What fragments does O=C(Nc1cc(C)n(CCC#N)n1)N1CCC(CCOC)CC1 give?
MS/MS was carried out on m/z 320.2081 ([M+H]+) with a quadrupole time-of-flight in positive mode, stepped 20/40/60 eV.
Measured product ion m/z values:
67.0547 ... 2
70.0656 ... 4
83.0861 ... 2
84.0814 ... 6
95.0860 ... 10
96.0561 ... 4
96.0831 ... 3
110.0969 ... 2
112.1126 ... 66
124.0509 ... 61
136.0510 ... 3
138.0919 ... 12
144.1387 ... 62
170.1179 ... 48
177.0775 ... 59
320.2085 ... 100
CCS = 185.7
